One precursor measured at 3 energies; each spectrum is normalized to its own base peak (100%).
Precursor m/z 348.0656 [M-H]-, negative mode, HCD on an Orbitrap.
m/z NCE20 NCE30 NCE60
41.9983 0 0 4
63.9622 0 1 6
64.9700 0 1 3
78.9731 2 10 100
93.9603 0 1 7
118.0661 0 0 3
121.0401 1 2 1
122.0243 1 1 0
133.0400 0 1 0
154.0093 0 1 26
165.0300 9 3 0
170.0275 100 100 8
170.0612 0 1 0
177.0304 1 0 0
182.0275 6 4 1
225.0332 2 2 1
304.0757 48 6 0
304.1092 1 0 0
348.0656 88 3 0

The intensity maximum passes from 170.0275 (C7H8NO2S-) at low energy to 78.9731 (HNO2S-) at high energy.
{"fragments": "304.0757 C14H14N3O3S-, 170.0275 C7H8NO2S-, 154.0093 C7H6O2S-, 78.9731 HNO2S-", "formula": "C15H15N3O5S", "smiles": "NS(=O)(=O)c1ccc(CCNC(=O)c2ccnc(C(=O)O)c2)cc1"}
